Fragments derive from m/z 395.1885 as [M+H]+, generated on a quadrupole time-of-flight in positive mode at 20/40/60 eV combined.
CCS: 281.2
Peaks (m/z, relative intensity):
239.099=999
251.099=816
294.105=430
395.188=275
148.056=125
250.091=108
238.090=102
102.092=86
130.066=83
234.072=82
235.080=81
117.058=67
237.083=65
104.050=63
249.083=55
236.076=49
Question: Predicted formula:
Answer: C22H23FN4O2
Question: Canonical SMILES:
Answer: O=C(NCc1cn(-c2ccccc2)nc1-c1ccc(F)cc1)NC1CCCOC1
Question: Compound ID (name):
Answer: 3-{[3-(4-fluorophenyl)-1-phenyl-1H-pyrazol-4-yl]methyl}-1-(oxan-3-yl)urea
